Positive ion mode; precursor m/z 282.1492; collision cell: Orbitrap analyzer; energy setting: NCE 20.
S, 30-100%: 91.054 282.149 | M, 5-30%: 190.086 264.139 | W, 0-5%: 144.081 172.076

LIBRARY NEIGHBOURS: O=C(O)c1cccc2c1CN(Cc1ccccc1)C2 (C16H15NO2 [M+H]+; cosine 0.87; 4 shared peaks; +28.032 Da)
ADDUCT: [M+H]+
FORMULA: C18H19NO2
FRAGMENTS: 264.139 C18H18NO+, 190.086 C11H12NO2+, 91.054 C7H7+
NEUTRAL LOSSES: H2O (water) to 264.139, C7H8 (toluene) to 190.086
DIAGNOSTIC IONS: 91.054 = benzyl/tropylium
SMILES: O=C(O)C1CN(Cc2ccccc2)CC1c1ccccc1
